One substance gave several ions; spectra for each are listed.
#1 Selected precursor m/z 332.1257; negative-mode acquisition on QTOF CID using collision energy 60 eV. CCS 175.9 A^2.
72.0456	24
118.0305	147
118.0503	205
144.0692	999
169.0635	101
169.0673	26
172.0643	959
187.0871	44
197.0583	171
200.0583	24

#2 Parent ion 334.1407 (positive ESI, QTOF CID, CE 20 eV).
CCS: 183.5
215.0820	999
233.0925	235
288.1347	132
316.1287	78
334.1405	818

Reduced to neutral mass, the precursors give 333.1330 from 332.1257 as [M-H]-; 333.1334 from 334.1407 as [M+H]+.
FORMULA	C16H19N3O5
FRAGMENTS	from the [M+H]+ precursor, 316.1287 C16H18N3O4+; 288.1347 C15H18N3O3+; 215.0820 C12H11N2O2+
SMILES	COc1cccc(-c2nc(C(=O)NCC(C)(O)C(=O)O)c(C)[nH]2)c1
NAME	2-hydroxy-3-{[2-(3-methoxyphenyl)-5-methyl-1H-imidazol-4-yl]formamido}-2-methylpropanoic acid
